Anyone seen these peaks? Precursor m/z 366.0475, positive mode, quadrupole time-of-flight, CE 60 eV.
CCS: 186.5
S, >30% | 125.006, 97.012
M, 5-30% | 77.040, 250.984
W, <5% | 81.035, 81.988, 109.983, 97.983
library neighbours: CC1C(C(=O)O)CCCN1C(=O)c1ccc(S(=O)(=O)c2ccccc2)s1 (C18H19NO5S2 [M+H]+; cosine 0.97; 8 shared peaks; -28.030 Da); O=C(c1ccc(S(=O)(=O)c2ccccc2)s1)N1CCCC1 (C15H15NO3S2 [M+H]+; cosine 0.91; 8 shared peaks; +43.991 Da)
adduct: [M+H]+
candidate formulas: C16H15NO5S2 (+2.9 ppm), C15H16N3O2PS2 (-5.3 ppm), C8H18Cl2FN7S2 (-6.6 ppm), C13H17ClNO7P (-7.9 ppm); 139 CHNOPSFCl formulas within 10 ppm
formula: C16H15NO5S2
fragments: 250.984 C11H7O3S2+; 125.006 C6H5OS+; 97.012 C5H5S+; 81.035 C5H5O+; 77.040 C6H5+
groups: carboxylic acid; amide; sulfone; benzene ring; pyrrolidine; thiophene
smiles: O=C(O)C1CCN(C(=O)c2ccc(S(=O)(=O)c3ccccc3)s2)C1
name: 1-[5-(benzenesulfonyl)thiophene-2-carbonyl]pyrrolidine-3-carboxylic acid
